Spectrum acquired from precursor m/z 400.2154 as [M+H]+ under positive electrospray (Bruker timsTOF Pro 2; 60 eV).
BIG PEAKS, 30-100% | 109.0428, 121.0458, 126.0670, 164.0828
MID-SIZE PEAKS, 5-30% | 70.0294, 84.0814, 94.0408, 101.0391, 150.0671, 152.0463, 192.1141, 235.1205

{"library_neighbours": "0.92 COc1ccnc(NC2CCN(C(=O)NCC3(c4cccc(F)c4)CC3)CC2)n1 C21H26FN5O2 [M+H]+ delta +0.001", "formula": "C21H26FN5O2", "fragments": "235.1205 C11H15N4O2+; 121.0458 C8H6F+; 84.0814 C5H10N+", "diagnostic_ions": "84.0814 = tetrahydropyridinium (piperidine type)", "groups": "methoxy; urea; benzene ring; piperidine; pyrimidine; aryl fluoride", "name": "N-{[1-(4-fluorophenyl)cyclopropyl]methyl}-4-[(4-methoxypyrimidin-2-yl)amino]piperidine-1-carboxamide", "smiles": "COc1ccnc(NC2CCN(C(=O)NCC3(c4ccc(F)cc4)CC3)CC2)n1"}
